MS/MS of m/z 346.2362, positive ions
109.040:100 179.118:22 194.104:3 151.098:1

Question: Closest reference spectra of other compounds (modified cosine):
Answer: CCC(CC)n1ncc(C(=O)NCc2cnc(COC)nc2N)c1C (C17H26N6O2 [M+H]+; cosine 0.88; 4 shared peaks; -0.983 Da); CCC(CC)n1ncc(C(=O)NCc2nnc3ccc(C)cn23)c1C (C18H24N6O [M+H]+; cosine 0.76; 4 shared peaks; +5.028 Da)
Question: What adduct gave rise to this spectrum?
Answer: [M+H]+
Question: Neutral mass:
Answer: 345.2277
Question: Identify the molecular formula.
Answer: C17H27N7O
Question: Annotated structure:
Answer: C(=O)(c1cnn(C(CC)CC)c1C)N1CCCC(c2n[nH]c(N)n2)C1
Question: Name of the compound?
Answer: 3-{1-[5-methyl-1-(pentan-3-yl)-1H-pyrazole-4-carbonyl]piperidin-3-yl}-1H-1,2,4-triazol-5-amine
Question: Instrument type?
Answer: Bruker timsTOF Pro 2
Question: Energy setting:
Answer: 40 eV
Question: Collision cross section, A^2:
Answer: 187.7
